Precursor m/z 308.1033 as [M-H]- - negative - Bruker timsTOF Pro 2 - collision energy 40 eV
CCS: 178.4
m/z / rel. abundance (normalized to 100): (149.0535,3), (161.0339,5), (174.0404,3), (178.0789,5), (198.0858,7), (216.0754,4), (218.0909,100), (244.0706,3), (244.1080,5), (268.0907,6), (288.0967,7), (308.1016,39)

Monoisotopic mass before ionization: 309.1100. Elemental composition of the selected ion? C12H14F4N3O2-. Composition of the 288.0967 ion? C12H13F3N3O2-. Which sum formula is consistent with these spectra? C12H15F4N3O2. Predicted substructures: carbamate; piperidine; imidazole; trifluoromethyl. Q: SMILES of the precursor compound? C(F)(F)(F)c1cnc(C2CCN(C(=O)OCCF)CC2)[nH]1.
